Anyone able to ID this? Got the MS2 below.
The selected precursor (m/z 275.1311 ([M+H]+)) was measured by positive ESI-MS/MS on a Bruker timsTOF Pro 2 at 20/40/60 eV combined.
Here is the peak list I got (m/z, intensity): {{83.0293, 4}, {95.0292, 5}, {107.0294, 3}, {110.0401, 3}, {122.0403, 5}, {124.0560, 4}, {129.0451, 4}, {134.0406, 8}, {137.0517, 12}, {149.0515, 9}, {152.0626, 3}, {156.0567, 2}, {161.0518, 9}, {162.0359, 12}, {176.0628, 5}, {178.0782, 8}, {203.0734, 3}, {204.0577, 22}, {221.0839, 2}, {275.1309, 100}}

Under [M+H]+, neutral M equals 275.1311 - 1.0073 = 274.1238 Da.
Searched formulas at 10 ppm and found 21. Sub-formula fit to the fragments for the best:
C6H17ClF2N8 +2.0 ppm, 52%
C14H15FN4O +3.0 ppm, 100%
C7H12F2N10 +8.7 ppm, 70%
C9H18N6O2S +9.6 ppm, 56%
Evidence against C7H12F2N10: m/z 204.0577 is matched only by C10H7FN3O+ from C14H15FN4O.
Fragment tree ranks C14H15FN4O first (+3.0 ppm, RDBE 9).
Peak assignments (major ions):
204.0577 C10H7FN3O+, loss of C4H9N
203.0734 C10H8FN4+, loss of C4H8O
178.0782 C9H9FN3+, loss of C5H7NO
176.0628 C9H7FN3+, loss of C5H9NO
161.0518 C9H6FN2+, loss of C5H10N2O
95.0292 C6H4F+, loss of C8H12N4O
Everything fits Nc1c(C(=O)NCC2CC2)cnn1-c1ccccc1F, a C14H15FN4O molecule.
